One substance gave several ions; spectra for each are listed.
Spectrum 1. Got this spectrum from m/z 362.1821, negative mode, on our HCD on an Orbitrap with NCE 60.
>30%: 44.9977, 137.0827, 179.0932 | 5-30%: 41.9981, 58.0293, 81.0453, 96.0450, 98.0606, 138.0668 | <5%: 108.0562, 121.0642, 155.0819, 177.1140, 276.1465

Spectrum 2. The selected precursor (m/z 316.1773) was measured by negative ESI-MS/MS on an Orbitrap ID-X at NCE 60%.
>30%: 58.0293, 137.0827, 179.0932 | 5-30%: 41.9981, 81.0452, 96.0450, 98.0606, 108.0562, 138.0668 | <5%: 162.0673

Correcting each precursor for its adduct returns 317.1839 from 362.1821 as [M+HCOO]-; 317.1846 from 316.1773 as [M-H]-.
1. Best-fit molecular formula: C16H23N5O2
2. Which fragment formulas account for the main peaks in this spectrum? from the [M+HCOO]- precursor, 179.0932 C8H11N4O-, 137.0827 C6H9N4-, 98.0606 C5H8NO-, 81.0453 C4H5N2-, 58.0293 C2H4NO-
3. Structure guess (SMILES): C1CCC(CC(=O)NCc2nnc(C3CC3)n2C2CC2)NC1=O
